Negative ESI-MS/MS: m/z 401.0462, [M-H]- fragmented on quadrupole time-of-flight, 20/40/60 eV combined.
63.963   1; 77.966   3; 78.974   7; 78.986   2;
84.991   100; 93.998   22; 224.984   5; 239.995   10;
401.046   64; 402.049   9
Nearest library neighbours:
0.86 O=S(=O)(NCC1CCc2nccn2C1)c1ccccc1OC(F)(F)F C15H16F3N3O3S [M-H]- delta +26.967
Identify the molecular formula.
C13H17F3N2O5S2
What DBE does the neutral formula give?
5
What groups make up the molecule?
sulfonamide; benzene ring; piperidine; trifluoromethyl
Structure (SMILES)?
CS(=O)(=O)NC1CCCN(S(=O)(=O)c2ccccc2OC(F)(F)F)C1
